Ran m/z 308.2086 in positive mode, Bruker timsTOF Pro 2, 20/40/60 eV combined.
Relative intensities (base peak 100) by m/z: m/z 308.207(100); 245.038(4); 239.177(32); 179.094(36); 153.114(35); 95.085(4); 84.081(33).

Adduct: [M+H]+
Neutral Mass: 307.2008
Precursor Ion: C15H26N5O2+
Fragments: 179.094 C8H11N4O+; 153.114 C7H13N4+; 84.081 C5H10N+
Diagnostic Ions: 84.081 = tetrahydropyridinium (piperidine type)
Formula: C15H25N5O2
Rdbe: 6
Groups: urea, piperidine
Smiles: C1CC(CNC(=O)N2CCCC(n3cncn3)C2)OC1(C)C
